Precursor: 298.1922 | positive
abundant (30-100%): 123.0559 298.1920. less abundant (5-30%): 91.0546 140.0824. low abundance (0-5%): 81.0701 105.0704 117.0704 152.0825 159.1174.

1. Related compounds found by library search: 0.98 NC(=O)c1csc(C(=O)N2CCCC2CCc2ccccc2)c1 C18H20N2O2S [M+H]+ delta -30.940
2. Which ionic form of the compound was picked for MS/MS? [M+H]+
3. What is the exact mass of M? 297.1841
4. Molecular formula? C18H23N3O
5. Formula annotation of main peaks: 152.0825 C7H10N3O+; 140.0824 C6H10N3O+; 123.0559 C6H7N2O+; 117.0704 C9H9+; 91.0546 C7H7+
6. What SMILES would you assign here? Cc1cc(C(=O)N2CCCC2(C)Cc2ccccc2)nn1C
7. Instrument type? Bruker timsTOF Pro 2
8. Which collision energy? stepped 20/40/60 eV
9. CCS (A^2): 169.7
